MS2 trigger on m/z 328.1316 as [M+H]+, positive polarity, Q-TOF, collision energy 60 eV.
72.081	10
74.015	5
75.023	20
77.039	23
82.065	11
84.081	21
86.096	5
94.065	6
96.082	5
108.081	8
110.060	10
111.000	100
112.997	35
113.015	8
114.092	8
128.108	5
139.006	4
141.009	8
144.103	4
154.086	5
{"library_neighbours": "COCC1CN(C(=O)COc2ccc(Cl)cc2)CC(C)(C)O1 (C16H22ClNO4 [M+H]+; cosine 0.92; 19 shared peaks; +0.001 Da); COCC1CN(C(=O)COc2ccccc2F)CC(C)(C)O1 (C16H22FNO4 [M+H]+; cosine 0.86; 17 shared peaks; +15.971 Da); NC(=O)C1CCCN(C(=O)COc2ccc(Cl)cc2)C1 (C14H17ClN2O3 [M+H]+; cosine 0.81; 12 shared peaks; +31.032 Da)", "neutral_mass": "327.1237", "formula": "C16H22ClNO4", "rdbe": "6", "smiles": "COCC1CN(C(=O)COc2cccc(Cl)c2)CC(C)(C)O1"}
